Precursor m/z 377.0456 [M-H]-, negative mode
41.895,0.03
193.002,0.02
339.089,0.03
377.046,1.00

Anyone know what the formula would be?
C17H18N2O2S3
Report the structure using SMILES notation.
Cc1cc(C)cc(NS(=O)(=O)c2cc(-c3nc(C)cs3)sc2C)c1
Name:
N-(3,5-dimethylphenyl)-2-methyl-5-(4-methyl-1,3-thiazol-2-yl)thiophene-3-sulfonamide
Which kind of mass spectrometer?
Orbitrap ID-X
CE:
NCE 20%
